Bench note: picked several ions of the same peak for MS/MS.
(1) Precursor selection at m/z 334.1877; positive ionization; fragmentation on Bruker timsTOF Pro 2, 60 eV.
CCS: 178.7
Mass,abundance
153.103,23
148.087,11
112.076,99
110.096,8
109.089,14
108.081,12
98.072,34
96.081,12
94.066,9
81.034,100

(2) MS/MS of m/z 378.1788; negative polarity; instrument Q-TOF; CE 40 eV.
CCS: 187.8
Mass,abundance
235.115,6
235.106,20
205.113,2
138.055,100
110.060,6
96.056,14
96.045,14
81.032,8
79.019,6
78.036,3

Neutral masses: 333.1804 from 334.1877 as [M+H]+, 333.1806 from 378.1788 as [M+HCOO]-.
Formula	C16H23N5O3
Fragments	from the [M+H]+ precursor, 153.103 C8H13N2O+; 112.076 C6H10NO+; 109.089 C7H11N+; 98.072 C4H8N3+; 81.034 C5H5O+
Smiles	Cn1cnnc1CC1(O)CCCN(CC(=O)NCc2ccco2)C1
Name	N-[(furan-2-yl)methyl]-2-{3-hydroxy-3-[(4-methyl-4H-1,2,4-triazol-3-yl)methyl]piperidin-1-yl}acetamide
